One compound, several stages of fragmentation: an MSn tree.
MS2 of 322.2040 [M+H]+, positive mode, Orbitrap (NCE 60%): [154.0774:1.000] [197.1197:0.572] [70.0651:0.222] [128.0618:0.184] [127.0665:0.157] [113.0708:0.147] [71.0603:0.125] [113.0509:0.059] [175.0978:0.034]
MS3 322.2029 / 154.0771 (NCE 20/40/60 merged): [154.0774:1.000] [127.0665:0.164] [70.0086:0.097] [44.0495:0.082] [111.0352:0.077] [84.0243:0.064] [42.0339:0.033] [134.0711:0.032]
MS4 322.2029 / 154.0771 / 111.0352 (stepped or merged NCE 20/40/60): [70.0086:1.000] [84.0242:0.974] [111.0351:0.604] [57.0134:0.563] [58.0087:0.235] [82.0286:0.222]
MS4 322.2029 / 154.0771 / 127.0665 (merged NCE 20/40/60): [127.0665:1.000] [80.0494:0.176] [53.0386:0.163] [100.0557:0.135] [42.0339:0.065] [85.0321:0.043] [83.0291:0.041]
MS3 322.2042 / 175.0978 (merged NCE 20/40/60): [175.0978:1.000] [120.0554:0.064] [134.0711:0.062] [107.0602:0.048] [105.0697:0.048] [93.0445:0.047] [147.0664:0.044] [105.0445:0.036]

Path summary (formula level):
C16H25FN5O+, minus C9H16N2O gives C7H9FN3+, minus C2H5N gives C5H4FN2+
C16H25FN5O+, minus C9H16N2O gives C7H9FN3+, minus CHN gives C6H8FN2+
C16H25FN5O+, minus C7H14FNO gives C9H11N4+
{"formula": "C16H24FN5O", "smiles": "Cc1ncnc(N2CCN(C(=O)NC3CCCCC3)CC2)c1F"}
